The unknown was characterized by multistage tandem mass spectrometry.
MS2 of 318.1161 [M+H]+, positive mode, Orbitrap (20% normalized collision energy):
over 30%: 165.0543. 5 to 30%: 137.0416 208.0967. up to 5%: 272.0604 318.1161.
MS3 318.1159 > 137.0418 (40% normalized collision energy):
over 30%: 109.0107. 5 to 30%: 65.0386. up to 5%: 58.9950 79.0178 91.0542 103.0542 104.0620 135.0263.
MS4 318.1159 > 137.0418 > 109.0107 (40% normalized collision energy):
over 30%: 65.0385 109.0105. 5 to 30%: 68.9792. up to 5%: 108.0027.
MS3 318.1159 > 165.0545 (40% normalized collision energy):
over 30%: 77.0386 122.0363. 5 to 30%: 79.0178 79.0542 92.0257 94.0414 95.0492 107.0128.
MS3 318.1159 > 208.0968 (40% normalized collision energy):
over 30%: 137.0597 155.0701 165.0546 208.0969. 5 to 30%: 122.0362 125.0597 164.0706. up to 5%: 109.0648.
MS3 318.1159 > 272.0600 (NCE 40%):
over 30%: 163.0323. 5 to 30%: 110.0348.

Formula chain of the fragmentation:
C17H20NO3S+ -(C9H11NO3)-> C8H9S+ -(C2H4)-> C6H5S+
C17H20NO3S+ -(C8H11NS)-> C9H9O3+
C17H20NO3S+ -(C6H6S)-> C11H14NO3+
{"formula": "C17H19NO3S", "smiles": "COc1cc(OC)cc(C(=O)NCCSc2ccccc2)c1"}
